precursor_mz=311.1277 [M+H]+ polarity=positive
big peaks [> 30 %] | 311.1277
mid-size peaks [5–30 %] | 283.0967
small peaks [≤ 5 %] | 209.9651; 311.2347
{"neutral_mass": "310.1205", "formula": "C19H18O4", "neutral_losses": "C2H4 (ethylene) to 283.0967", "rdbe": "11", "class": "Organoheterocyclic compounds > Cycloheptafurans", "smiles": "CCOc1cc(-c2ccc(O)cc2)cc(=O)c2c(C)oc(C)c12", "instrument": "Orbitrap ID-X", "collision_energy": "NCE 20"}
